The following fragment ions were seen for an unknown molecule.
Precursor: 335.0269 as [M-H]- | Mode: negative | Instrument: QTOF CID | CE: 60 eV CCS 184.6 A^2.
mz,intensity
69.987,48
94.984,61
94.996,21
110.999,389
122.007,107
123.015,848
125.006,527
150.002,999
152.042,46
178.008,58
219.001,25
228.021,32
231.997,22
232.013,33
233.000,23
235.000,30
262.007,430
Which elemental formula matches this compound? C15H13ClN2O3S. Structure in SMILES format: O=C(Nc1sc2c(c1C(=O)O)CCNC2)c1ccc(Cl)cc1.
